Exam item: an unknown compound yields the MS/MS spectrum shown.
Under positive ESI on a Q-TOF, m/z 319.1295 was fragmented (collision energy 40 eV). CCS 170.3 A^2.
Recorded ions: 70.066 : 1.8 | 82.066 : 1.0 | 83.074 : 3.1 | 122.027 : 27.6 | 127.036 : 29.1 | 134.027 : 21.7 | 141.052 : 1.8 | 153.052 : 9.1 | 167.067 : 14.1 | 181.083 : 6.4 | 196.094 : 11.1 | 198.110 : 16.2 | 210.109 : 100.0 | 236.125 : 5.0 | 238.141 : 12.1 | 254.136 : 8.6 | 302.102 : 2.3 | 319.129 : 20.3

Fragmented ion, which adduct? [M+H]+
Formula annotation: C14H20F2N2O2S
What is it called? 3-[3-(2,5-difluorophenyl)piperidin-1-yl]propane-1-sulfonamide
Structure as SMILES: NS(=O)(=O)CCCN1CCCC(c2cc(F)ccc2F)C1
